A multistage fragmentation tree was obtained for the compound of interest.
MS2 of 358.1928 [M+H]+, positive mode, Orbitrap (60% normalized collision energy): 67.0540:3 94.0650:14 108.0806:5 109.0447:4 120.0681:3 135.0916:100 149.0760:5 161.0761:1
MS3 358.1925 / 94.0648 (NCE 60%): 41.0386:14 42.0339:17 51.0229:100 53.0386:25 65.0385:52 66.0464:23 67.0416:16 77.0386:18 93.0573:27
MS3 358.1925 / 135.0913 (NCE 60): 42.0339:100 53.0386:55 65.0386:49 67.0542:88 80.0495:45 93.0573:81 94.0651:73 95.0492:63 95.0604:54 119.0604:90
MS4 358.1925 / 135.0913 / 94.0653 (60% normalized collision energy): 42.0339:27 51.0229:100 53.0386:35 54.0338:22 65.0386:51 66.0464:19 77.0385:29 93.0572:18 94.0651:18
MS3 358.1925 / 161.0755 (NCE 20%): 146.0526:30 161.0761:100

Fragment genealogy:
C20H25FN3O2+, minus C14H17FN2O2 gives C6H8N+
C20H25FN3O2+, minus C12H14FNO2 gives C8H11N2+, minus C2H3N gives C6H8N+
C20H25FN3O2+, minus C9H15N3O2 gives C11H10F+
Q: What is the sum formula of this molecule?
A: C20H24FN3O2
Q: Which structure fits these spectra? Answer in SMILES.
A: Cn1cc2c(n1)CCCC2NC(=O)C1(c2cccc(F)c2)CCOCC1
